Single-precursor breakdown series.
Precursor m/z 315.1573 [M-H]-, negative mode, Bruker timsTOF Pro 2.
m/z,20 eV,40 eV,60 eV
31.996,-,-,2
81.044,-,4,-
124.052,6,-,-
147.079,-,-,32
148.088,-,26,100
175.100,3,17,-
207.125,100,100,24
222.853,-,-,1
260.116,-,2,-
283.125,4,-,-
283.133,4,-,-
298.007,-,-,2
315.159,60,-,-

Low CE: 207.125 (C10H15N4O-) most intense. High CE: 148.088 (C8H10N3-) most intense.
Q: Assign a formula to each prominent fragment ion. 207.125 C10H15N4O-; 175.100 C9H11N4-; 148.088 C8H10N3-. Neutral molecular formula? C15H20N6O2. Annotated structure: COC1CC(c2nc(C3CC3)n[nH]2)N(C(=O)c2cn[nH]c2C)C1.
